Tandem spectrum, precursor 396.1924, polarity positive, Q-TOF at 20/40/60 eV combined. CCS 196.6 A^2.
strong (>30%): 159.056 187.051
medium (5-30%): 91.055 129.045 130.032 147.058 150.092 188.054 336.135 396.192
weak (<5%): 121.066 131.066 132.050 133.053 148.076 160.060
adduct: [M+H]+
formula: C22H25N3O4
name: N-[2-(2-methoxyphenyl)-2-(propan-2-yloxy)ethyl]-2-(4-oxo-3,4-dihydroquinazolin-3-yl)acetamide
smiles: COc1ccccc1C(CNC(=O)Cn1cnc2ccccc2c1=O)OC(C)C
